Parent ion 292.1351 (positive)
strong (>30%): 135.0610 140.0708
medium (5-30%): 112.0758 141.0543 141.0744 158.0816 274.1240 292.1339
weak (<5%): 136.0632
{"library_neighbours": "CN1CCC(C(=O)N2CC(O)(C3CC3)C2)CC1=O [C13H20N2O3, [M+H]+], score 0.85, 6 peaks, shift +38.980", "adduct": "[M+H]+", "neutral_mass": "291.1271", "formula": "C16H18FNO3", "fragments": "158.0816 C7H12NO3+; 140.0708 C7H10NO2+; 135.0610 C9H8F+", "groups": "carboxylic acid; amide; benzene ring; aryl fluoride", "smiles": "O=C(O)C1CCC(C(=O)NC2CCc3c(F)cccc32)C1", "name": "rac-(1R,3S)-3-[(4-fluoro-2,3-dihydro-1H-inden-1-yl)carbamoyl]cyclopentane-1-carboxylic acid", "instrument": "Bruker timsTOF Pro 2", "collision_energy": "20 eV", "ccs": "168.8"}
